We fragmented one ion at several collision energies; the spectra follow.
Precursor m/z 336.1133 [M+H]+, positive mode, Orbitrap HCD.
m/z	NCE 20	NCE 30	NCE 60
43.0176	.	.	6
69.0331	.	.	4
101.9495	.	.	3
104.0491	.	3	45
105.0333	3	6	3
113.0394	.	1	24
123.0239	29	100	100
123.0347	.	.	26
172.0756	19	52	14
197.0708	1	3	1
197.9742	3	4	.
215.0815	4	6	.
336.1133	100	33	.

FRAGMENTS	172.0756 C11H10NO+
FORMULA	C19H14FN3O2
SMILES	Cc1oc(-c2ccccc2)nc1Cc1noc(-c2cccc(F)c2)n1
